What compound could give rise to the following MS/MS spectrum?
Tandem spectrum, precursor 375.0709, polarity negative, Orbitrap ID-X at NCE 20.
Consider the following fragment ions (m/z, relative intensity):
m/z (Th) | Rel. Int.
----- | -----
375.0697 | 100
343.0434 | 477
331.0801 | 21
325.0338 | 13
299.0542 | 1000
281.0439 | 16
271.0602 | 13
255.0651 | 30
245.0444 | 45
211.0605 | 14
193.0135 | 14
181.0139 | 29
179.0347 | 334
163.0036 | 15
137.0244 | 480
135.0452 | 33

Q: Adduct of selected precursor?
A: [M-H]-
Q: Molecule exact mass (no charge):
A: 376.0794
Q: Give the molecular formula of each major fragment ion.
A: 343.0434 C17H11O8-; 299.0542 C16H11O6-; 137.0244 C7H5O3-
Q: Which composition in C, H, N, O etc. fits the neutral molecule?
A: C18H16O9
Q: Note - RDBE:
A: 11
Q: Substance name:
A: 3,9,10-Trihydroxy-4-(methoxymethyl)-1,7-dimethyl-6-oxobenzo)b()1,4(benzodioxepine-2-carboxylic acid
Q: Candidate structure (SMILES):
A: COCc1c(O)c(C(=O)O)c(C)c2c1OC(=O)c1c(C)cc(O)c(O)c1O2
